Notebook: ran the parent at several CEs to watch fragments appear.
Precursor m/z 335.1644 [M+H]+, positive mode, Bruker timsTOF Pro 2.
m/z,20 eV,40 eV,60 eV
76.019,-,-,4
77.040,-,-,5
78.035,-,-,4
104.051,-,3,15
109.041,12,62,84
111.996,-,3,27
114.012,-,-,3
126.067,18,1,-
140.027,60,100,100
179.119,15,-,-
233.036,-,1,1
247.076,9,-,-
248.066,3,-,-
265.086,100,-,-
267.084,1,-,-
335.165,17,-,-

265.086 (C12H14ClN4O+) rules the low-energy spectrum, and 140.027 (C7H7ClN+) rules the high-energy one.
1. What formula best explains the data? C17H23ClN4O
2. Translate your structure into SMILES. CCC(CC)n1nc(C)cc1C(=O)NC(C)c1ccc(Cl)cn1
